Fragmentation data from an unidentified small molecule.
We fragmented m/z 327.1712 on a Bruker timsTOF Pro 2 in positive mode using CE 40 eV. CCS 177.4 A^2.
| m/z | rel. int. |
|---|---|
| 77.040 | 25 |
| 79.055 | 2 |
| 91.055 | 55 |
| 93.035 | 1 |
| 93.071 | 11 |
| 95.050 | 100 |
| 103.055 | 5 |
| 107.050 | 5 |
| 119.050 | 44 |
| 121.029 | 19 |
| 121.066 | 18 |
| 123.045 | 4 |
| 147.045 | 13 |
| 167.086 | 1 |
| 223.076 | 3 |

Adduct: [M+H]+
Precursor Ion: C19H23N2O3+
Formula: C19H22N2O3
Smiles: NC1CCN(C(=O)c2ccccc2OCCOc2ccccc2)C1
